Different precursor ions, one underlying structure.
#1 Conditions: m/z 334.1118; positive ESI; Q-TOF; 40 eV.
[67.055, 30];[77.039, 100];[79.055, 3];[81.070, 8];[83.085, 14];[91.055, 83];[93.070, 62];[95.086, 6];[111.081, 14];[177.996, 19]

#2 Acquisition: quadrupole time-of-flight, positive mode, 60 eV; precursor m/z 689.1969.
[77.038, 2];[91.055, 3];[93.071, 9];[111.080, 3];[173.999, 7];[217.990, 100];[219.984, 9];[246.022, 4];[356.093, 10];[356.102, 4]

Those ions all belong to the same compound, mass 333.1045 from 334.1118 as [M+H]+; 333.1038 from 689.1969 as [2M+Na]+.
formula: C17H19NO4S
fragments: from the [2M+Na]+ precursor, 356.093 C17H19NNaO4S+; 219.984 C11H3NNaOS+; 217.990 C10H4NO3S+; 173.999 C7H5NNaOS+; 93.071 C7H9+
smiles: CCOC1CC(OC(=O)c2csc(-c3ccco3)n2)C12CCC2
